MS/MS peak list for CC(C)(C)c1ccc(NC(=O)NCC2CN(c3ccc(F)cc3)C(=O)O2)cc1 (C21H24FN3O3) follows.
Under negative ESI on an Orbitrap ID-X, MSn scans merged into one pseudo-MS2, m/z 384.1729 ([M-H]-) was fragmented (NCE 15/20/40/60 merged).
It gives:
41.9982 480 CNO-
110.0409 832 C6H5FN-
148.1126 377 C10H14N-
164.0516 165 C9H7FNO-
191.0623 197 C10H8FN2O-
209.0723 220
229.1342 269 C14H17N2O-
340.1827 999 C20H23FN3O-
